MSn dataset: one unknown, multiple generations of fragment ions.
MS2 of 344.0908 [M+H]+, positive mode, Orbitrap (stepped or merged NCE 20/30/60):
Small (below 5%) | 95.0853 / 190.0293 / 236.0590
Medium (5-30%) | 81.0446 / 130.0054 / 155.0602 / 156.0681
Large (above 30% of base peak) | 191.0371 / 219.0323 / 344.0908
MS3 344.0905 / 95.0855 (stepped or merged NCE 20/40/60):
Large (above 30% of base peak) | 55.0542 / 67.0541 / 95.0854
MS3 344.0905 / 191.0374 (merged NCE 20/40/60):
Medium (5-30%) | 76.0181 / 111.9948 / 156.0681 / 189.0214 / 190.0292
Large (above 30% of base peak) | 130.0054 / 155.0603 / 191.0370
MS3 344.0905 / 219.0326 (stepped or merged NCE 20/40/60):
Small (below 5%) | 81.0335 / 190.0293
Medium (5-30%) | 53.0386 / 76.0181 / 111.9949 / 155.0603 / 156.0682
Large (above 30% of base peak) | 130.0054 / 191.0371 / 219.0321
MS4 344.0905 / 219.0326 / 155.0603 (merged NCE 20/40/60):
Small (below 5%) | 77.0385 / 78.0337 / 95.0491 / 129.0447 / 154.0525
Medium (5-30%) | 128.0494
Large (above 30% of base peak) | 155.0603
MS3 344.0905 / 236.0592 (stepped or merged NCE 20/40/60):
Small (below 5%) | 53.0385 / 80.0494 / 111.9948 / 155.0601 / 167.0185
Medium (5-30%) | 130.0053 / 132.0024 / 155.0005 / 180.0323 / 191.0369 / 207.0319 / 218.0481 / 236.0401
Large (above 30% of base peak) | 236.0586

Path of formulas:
C16H15ClN5O2+, minus C6H7N3O2 gives C10H8ClN2+
C16H15ClN5O2+, minus C5H7N3O gives C11H8ClN2O+, minus CHClO gives C10H7N2+
C16H15ClN5O2+, minus C5H4N2O gives C11H11ClN3O+
{"formula": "C16H14ClN5O2", "smiles": "O=C(Cn1cccn1)N1CCc2nc3ccc(Cl)cn3c(=O)c2C1"}
